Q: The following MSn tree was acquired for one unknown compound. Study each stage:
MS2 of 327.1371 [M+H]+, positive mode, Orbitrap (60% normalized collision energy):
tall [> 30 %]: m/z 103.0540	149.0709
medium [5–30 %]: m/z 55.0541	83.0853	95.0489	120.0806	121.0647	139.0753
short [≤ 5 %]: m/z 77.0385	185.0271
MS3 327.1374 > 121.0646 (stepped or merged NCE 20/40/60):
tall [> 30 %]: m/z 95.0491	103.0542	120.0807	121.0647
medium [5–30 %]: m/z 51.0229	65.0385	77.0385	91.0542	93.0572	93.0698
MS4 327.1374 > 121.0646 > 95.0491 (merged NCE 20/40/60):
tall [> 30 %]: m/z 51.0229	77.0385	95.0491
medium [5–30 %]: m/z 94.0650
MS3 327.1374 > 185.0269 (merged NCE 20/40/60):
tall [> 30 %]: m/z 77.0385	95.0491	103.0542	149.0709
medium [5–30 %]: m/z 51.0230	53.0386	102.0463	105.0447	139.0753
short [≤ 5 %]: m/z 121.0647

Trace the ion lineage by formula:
C15H23N2O4S+ -(C7H14N2O3S)-> C8H9O+ -(C2H2)-> C6H7O+
C15H23N2O4S+ -(C7H14N2O)-> C8H9O3S+
Formula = C15H22N2O4S
Class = Benzenoids > Benzene and substituted derivatives > Benzenesulfonamides
Smiles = CC(O)c1ccc(S(=O)(=O)NC(=O)NC2CCCCC2)cc1
Name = Hydroxyhexamide
